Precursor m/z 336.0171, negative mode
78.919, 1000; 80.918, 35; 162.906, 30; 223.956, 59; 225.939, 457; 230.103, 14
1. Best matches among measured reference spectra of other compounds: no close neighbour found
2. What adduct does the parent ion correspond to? [M-H]-
3. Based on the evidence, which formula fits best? C11H14BrF2N3O2
4. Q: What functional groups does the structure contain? methoxy, urea, pyridine, aryl bromide
5. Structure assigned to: 1-(5-bromo-6-methoxy-4-methylpyridin-3-yl)-3-(2,2-difluoroethyl)-3-methylurea
6. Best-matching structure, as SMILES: c1nc(OC)c(Br)c(C)c1NC(=O)N(C)CC(F)F
7. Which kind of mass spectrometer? Bruker timsTOF Pro 2
8. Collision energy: 60 eV
9. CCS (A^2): 163.8
